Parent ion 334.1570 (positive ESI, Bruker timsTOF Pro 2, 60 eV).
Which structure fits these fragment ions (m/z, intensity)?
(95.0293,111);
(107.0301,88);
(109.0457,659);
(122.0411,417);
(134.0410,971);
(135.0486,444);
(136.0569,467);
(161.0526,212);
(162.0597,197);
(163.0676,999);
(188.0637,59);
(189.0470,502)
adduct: [M+H]+
formula: C17H20FN3O3
smiles: COC1(CNC(=O)c2cncn2-c2ccc(F)cc2)CCOCC1
